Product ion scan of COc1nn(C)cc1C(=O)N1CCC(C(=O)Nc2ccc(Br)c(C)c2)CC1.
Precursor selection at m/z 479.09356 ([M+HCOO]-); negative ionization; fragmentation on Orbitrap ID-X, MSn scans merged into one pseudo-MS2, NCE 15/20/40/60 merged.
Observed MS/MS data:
41.99841 19 = CNO- / 67.01886 3 = C4H3O- / 78.91888 100 = Br- / 79.03013 5 = C4H3N2- / 93.03461 6 = C6H5O- / 111.05650 9 = C5H7N2O- / 154.06219 8 = C6H8N3O2- / 183.97667 77 = C7H7BrN- / 220.10907 4 = C11H14N3O2- / 248.10391 9 = C12H14N3O3- / 278.01836 8 = C13H13BrNO- / 433.08825 11 = C19H22BrN4O3-
